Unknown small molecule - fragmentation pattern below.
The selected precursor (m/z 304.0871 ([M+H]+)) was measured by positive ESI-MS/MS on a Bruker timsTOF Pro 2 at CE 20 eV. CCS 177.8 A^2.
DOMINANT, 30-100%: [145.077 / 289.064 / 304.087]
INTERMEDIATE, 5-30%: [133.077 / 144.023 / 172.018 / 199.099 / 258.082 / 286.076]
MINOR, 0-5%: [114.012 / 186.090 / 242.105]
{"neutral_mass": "303.0790", "precursor_ion": "C13H14N5O2S+", "fragments": "289.064 C12H11N5O2S+; 286.076 C13H12N5OS+; 258.082 C12H12N5S+; 145.077 C9H9N2+; 144.023 C4H6N3OS+", "neutral_losses": "CH3 (a methyl radical) to 289.064, H2O (water) to 286.076", "formula": "C13H13N5O2S", "rdbe": "10", "smiles": "Cc1cccc(-c2noc(Cn3cnnc3S(C)=O)n2)c1"}
